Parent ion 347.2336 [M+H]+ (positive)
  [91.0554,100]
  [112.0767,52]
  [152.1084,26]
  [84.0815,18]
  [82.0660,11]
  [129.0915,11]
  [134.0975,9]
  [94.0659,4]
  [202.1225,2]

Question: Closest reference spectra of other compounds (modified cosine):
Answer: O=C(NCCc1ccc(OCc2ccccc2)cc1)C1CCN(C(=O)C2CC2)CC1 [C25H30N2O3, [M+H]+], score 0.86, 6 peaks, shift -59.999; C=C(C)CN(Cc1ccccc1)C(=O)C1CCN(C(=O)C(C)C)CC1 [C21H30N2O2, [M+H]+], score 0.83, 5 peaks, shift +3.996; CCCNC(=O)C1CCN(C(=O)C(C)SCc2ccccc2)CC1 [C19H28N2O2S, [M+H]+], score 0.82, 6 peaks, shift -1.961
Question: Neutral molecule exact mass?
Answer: 346.2256
Question: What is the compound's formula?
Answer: C20H30N2O3
Question: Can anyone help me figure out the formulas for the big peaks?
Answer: 152.1084 C9H14NO+, 134.0975 C9H12N+, 112.0767 C6H10NO+, 94.0659 C6H8N+, 91.0554 C7H7+, 84.0815 C5H10N+, 82.0660 C5H8N+
Question: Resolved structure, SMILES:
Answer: CC(C)(C)C(=O)N1CCC(C(=O)N(CCO)Cc2ccccc2)CC1
Question: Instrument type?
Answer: Bruker timsTOF Pro 2
Question: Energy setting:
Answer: 40 eV
Question: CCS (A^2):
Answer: 183.4
